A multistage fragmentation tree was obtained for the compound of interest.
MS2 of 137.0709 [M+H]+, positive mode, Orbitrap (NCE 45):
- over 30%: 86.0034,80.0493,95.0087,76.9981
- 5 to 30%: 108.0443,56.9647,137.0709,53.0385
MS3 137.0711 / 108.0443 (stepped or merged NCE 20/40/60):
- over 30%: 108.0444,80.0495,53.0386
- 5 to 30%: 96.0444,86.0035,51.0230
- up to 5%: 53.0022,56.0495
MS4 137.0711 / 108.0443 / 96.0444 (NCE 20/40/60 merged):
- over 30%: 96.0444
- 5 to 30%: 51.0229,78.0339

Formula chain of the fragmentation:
C7H9N2O+, minus CH3N gives C6H6NO+, minus C gives C5H6NO+
Give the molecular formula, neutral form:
C7H8N2O
Identify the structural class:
Pyridines and derivatives / Pyridinecarboxylic acids and derivatives
Compound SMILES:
CNC(=O)c1cccnc1
Proper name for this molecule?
N-Methylnicotinamide
